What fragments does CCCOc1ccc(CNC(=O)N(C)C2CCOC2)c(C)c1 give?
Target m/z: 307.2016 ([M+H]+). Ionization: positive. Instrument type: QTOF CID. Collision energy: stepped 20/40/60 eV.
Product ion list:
77.0389, int 9
91.0545, int 7
100.0397, int 2
103.0546, int 3
121.0653, int 84
128.0712, int 100
157.0984, int 16
163.1122, int 34
